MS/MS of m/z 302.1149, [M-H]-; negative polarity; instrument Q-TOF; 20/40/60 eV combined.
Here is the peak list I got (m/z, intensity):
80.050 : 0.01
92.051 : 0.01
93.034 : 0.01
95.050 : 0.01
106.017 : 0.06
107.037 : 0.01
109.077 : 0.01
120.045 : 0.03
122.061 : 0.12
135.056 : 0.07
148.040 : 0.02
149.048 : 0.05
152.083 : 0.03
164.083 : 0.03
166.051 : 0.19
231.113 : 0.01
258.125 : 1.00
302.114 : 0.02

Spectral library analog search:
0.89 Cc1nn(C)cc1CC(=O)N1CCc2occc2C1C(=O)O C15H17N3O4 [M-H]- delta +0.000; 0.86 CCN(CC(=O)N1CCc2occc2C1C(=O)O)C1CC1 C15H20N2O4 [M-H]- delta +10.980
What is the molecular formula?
C15H17N3O4
Ion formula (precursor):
C15H16N3O4-
Structure, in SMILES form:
CCn1cc(CC(=O)N2CCc3occc3C2C(=O)O)cn1
